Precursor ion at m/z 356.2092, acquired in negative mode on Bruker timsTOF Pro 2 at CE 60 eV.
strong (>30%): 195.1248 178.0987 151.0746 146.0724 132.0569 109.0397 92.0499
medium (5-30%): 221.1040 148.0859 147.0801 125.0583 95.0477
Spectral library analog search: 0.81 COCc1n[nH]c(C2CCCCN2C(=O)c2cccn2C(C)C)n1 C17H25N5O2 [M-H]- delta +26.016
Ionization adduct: [M-H]-
Possible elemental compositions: C19H27N5O2 (0.0 ppm), C14H30F3N5S (-2.6 ppm), C14H27F4N5O (+3.6 ppm), C17H32N3O3P (-4.6 ppm), C15H33ClFN3O3 (-8.3 ppm); 28 CHNOPSFCl formulas within 10 ppm
Neutral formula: C19H27N5O2
Molecule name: 1-(1-cyclopentyl-1H-pyrrole-2-carbonyl)-2-[3-(methoxymethyl)-1H-1,2,4-triazol-5-yl]piperidine
Identify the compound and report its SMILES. N1(C(=O)c2cccn2C2CCCC2)CCCCC1c1nc(COC)n[nH]1
